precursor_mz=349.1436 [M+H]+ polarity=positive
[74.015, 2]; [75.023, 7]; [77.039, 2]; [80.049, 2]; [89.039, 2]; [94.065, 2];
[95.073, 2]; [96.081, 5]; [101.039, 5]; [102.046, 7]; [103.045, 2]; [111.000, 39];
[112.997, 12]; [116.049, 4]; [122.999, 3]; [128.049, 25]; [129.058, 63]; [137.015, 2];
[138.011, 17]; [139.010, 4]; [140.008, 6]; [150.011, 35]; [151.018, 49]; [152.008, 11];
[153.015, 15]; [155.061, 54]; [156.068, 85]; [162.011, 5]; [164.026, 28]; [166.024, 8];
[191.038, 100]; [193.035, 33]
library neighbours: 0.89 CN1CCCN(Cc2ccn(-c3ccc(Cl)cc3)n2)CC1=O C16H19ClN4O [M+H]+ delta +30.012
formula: C17H21ClN4O2
diagnostic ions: 77.039 = phenyl
smiles: NC(=O)CC1(O)CCCN(Cc2ccn(-c3ccc(Cl)cc3)n2)C1
name: 2-(1-{[1-(4-chlorophenyl)-1H-pyrazol-3-yl]methyl}-3-hydroxypiperidin-3-yl)acetamide
instrument: Bruker timsTOF Pro 2
collision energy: 60 eV
ccs: 184.6
